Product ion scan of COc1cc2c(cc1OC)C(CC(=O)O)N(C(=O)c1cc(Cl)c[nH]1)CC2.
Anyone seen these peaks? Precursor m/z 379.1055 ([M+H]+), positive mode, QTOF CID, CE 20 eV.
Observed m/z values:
(127.989 2), (191.107 4), (192.102 48), (208.134 28), (216.102 41), (217.087 7), (234.113 100), (252.124 37), (260.092 14), (319.085 38)
(361.095 34), (379.104 2)
Collision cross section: 191.3
